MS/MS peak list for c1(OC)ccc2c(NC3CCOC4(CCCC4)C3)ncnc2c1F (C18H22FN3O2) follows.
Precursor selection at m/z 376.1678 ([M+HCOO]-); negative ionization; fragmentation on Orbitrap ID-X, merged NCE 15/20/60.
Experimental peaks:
Major (>30%): m/z 330.162 [C18H21FN3O2-]
Moderate (5-30%): m/z 44.998 177.034 202.042 204.057 216.057 270.104
Minor (<5%): m/z 176.038 189.046 192.057 203.049 230.073 232.052 234.068 [C11H9FN3O2-]
